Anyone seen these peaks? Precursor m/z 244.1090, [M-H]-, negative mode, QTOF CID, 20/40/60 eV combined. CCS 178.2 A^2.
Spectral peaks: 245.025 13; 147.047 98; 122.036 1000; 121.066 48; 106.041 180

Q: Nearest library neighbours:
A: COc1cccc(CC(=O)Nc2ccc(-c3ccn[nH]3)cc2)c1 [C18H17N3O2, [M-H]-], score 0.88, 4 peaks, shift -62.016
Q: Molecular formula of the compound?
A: C13H15N3O2
Q: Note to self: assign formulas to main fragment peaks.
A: 122.036 C5H4N3O-, 121.066 C8H9O-, 106.041 C5H4N3-
Q: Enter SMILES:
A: COc1cccc(CC(=O)Nc2cc(C)n[nH]2)c1
